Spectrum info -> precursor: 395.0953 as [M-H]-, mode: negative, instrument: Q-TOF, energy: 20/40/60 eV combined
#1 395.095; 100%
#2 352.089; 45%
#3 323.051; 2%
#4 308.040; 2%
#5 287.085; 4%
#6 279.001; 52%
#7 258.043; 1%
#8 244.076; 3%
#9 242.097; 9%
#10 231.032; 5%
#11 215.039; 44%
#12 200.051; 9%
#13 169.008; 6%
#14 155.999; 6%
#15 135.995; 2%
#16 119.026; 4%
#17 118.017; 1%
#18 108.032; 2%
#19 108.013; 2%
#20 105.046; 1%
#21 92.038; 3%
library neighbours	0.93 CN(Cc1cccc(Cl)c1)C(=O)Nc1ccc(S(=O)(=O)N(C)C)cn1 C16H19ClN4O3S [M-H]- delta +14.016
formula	C17H21ClN4O3S
groups	sulfonamide; urea; benzene ring; pyridine; aryl chloride
smiles	CCN(Cc1cccc(Cl)c1)C(=O)Nc1ccc(S(=O)(=O)N(C)C)cn1
